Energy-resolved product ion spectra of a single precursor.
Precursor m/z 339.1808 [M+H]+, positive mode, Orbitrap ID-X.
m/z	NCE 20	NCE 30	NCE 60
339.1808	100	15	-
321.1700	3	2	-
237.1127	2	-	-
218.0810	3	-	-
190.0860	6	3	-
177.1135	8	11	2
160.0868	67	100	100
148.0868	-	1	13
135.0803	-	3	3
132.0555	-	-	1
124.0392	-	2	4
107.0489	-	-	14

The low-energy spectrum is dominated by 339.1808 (C19H23N4O2+), the high-energy spectrum by 160.0868 (C9H10N3+).
1. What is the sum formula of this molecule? C19H22N4O2
2. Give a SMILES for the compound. CCOc1ccc(CC(=O)NCCc2nc3cccnc3n2C)cc1
3. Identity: 2-(4-ETHOXYPHENYL)-N-(2-{3-METHYL-3H-IMIDAZO[4,5-B]PYRIDIN-2-YL}ETHYL)ACETAMIDE
